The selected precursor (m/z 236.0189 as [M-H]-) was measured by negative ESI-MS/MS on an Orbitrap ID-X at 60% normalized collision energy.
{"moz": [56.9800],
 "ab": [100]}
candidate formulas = C11H8FNO2S (+0.8 ppm), C8H9F2NO3S (-4.0 ppm), C6H9ClFN5S (+4.4 ppm), C10H7NO6 (-4.9 ppm); 7 CHNOPSFCl formulas within 5 ppm
formula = C11H8FNO2S
smiles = O=C(O)c1cnc(Cc2ccc(F)cc2)s1
